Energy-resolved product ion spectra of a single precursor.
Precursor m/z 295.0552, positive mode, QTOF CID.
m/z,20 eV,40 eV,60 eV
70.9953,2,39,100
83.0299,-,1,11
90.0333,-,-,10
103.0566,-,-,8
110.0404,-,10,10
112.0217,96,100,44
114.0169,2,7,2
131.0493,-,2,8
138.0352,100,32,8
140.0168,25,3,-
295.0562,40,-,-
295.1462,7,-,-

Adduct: [M+H]+
List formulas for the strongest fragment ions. 140.0168 C6H6NOS+, 138.0352 C7H5FNO+, 112.0217 C5H6NS+, 110.0404 C6H5FN+
Give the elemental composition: C13H11FN2O3S
Which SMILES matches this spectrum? Cc1nc(CC(=O)Nc2ccc(C(=O)O)c(F)c2)cs1
